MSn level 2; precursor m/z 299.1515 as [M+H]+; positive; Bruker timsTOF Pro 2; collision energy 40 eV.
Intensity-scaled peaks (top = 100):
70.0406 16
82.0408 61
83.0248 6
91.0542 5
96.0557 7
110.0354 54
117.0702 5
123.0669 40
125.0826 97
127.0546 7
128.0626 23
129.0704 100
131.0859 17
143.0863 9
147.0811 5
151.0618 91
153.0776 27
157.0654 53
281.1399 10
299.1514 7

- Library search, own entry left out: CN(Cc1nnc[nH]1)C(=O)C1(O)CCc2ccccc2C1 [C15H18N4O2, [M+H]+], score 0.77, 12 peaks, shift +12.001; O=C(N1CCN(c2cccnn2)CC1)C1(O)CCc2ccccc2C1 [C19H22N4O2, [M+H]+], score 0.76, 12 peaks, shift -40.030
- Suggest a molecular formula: C16H18N4O2
- What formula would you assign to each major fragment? 157.0654 C11H9O+, 153.0776 C6H9N4O+, 151.0618 C6H7N4O+, 129.0704 C10H9+, 128.0626 C10H8+, 125.0826 C5H9N4+, 123.0669 C5H7N4+, 82.0408 C3H4N3+
- Deduced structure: O=C(N1CCn2cnnc2C1)C1(O)CCc2ccccc2C1
